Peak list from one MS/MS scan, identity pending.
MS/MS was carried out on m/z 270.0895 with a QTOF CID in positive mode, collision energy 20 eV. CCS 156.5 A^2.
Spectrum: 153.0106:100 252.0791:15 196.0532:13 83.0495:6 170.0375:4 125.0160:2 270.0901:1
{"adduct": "[M+H]+", "formula": "C13H16ClNO3", "smiles": "Cc1cccc(C(=O)NC(C)C(C)C(=O)O)c1Cl"}
